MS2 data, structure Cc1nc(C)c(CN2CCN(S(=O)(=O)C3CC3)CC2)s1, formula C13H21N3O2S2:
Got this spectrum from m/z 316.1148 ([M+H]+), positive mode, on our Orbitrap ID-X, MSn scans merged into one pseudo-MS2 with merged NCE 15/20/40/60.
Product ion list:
126.0371|100 / 44.9793|41 / 85.0105|35 / 191.0849|13 / 58.9950|12 / 85.0759|7 / 316.1150|7 / 86.0837|5 / 41.0386|4 / 44.0495|4
